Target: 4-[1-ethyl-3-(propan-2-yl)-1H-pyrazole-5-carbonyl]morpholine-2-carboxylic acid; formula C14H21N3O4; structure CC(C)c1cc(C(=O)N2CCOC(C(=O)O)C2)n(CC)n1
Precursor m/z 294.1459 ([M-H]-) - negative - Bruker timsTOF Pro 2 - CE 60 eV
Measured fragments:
109.078 : 100 / 94.054 : 22 / 93.047 : 9
CCS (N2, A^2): 174.0
